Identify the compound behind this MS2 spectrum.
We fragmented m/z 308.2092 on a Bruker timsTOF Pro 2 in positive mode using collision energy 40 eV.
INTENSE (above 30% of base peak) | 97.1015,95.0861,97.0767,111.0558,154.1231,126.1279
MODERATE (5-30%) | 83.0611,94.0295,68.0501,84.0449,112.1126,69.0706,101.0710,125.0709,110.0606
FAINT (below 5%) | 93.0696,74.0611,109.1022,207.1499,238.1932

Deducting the [M+H]+ adduct from the precursor gives 308.2092 - 1.0073 = 307.2019 Da.
Candidate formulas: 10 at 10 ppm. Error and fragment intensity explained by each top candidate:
C15H25N5O2 +3.6 ppm, 100%
C10H26ClN9 +6.4 ppm, 86%
C10H23F2N9 -8.2 ppm, 96%
The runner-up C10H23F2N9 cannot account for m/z 74.0611, which C15H25N5O2 explains as C3H8NO+.
Given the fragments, C15H25N5O2 is the most plausible formula (+3.6 ppm; RDBE 6).
Assign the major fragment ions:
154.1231 C9H16NO+, loss of C6H10N4O
126.1279 C8H16N+, loss of C7H10N4O2
112.1126 C7H14N+, loss of C8H12N4O2
97.1015 C7H13+, loss of C8H13N5O2
95.0861 C7H11+, loss of C8H15N5O2
84.0449 C4H6NO+, loss of C11H20N4O
68.0501 C4H6N+, loss of C11H20N4O2
Record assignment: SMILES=CC(=O)N(C)Cc1cn(CC(=O)NC2CCC(C)CC2)nn1; formula=C15H25N5O2
